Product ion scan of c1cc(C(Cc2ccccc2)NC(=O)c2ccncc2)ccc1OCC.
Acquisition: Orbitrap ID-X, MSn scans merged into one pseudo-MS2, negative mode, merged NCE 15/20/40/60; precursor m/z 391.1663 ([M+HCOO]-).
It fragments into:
strong (>30%): 118.030 225.067 345.161
medium (5-30%): 41.998 44.998 121.030
weak (<5%): 78.035 92.027 254.106
